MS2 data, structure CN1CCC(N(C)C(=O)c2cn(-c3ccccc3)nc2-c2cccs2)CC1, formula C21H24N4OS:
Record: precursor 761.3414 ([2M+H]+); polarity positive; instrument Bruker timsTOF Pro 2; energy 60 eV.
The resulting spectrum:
253.042 ... 1000
98.097 ... 360
137.097 ... 39
152.062 ... 35
